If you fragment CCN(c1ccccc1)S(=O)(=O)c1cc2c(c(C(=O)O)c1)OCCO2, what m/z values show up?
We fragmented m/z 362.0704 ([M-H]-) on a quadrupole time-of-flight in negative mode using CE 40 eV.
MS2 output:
mz,intensity,formula
92.051,3,C6H6N-
118.067,7,C8H8N-
120.083,100,C8H10N-
134.038,4,C8H6O2-
197.999,5,C8H6O4S-
